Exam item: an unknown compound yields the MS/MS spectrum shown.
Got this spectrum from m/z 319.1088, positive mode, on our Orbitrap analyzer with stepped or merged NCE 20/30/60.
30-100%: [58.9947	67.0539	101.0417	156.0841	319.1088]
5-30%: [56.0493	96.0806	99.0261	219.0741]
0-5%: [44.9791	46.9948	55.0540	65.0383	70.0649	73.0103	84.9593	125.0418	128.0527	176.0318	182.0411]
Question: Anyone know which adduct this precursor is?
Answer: [M+H]+
Question: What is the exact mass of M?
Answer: 318.1014
Question: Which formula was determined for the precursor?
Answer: C14H18F3N2OS+
Question: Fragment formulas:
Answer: 156.0841 C8H14NS+, 101.0417 C5H9S+, 96.0806 C6H10N+, 67.0539 C5H7+, 58.9947 C2H3S+
Question: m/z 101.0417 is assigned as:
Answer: C5H9S+
Question: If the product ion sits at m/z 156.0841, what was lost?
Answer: C6H4F3NO
Question: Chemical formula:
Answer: C14H17F3N2OS
Question: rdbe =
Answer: 6
Question: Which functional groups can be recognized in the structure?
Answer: tertiary amine, thioether, pyridine, trifluoromethyl
Question: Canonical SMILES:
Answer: FC(F)(F)c1cc(OC2CN(C3CCSCC3)C2)ccn1
Question: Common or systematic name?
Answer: 4-{[1-(thian-4-yl)azetidin-3-yl]oxy}-2-(trifluoromethyl)pyridine
